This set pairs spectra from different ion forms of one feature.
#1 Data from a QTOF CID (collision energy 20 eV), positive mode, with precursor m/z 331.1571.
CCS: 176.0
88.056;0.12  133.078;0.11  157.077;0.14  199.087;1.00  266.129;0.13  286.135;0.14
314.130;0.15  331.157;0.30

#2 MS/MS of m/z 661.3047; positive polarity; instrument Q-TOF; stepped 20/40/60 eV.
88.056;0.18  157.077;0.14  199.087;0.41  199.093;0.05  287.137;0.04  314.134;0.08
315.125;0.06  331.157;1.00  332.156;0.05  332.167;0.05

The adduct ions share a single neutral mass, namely 330.1498 from 331.1571 as [M+H]+, 330.1487 from 661.3047 as [2M+H]+.
Q: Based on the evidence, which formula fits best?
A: C17H19FN4O2
Q: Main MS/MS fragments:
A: from the [2M+H]+ precursor, 331.157 C17H20FN4O2+, 315.125 C16H16FN4O2+, 199.087 C12H11N2O+, 157.077 C7H10FN2O+, 88.056 C4H7FN+
Q: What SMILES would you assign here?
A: NC(=O)C1CC(F)CN1C(=O)CCc1cnn(-c2ccccc2)c1
